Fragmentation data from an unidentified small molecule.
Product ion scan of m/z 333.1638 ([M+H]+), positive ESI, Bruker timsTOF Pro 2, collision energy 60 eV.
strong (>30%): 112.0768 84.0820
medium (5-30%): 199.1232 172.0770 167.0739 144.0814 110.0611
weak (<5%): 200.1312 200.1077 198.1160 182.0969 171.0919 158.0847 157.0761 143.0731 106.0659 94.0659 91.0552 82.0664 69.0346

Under [M+H]+, neutral M equals 333.1638 - 1.0073 = 332.1565 Da.
52 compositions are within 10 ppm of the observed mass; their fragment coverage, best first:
C18H24N2O2S +2.0 ppm, 100%
C11H21FN8OS +6.7 ppm, 99%
C9H26FN6O2PS +1.7 ppm, 93%
C15H22F2N2O4 +5.3 ppm, 92%
Preferred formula C18H24N2O2S -- +2.0 ppm, RDBE 8, strongest fragment support.
Observed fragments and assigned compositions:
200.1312 C13H16N2+, loss of C5H9O2S
200.1077 C13H14NO+, loss of C5H11NOS
199.1232 C13H15N2+, loss of C5H10O2S
172.0770 C11H10NO+, loss of C7H15NOS
167.0739 C12H9N+, loss of C6H16NO2S
144.0814 C10H10N+, loss of C8H15NO2S
112.0768 C6H10NO+, loss of C12H15NOS
110.0611 C6H8NO+, loss of C12H17NOS
84.0820 C5H10N+, loss of C13H15NO2S; tetrahydropyridinium (piperidine type)
Interpreted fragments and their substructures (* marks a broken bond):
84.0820 *C1CCCN(*)C1
Our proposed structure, CSCc1cccc(NC(=O)C2CCCN(C(=O)C3CC3)C2)c1, matches the formula C18H24N2O2S.
